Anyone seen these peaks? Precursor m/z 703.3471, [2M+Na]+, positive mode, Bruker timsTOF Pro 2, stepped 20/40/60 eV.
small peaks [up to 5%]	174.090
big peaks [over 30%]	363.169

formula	C20H24N2O3
rdbe	10
smiles	c1cccc2c1C(C(C)NC(=O)NC(CO)Cc1ccccc1)CO2
